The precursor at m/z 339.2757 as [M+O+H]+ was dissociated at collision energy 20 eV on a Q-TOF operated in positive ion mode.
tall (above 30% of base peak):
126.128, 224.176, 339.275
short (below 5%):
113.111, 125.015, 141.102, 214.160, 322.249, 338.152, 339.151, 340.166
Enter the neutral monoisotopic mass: 322.2733. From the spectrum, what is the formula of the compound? C18H34N4O. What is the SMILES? N1(CCN2C(C)CCC2C)CCN(C(=O)CC2(N)CCC2)CC1.
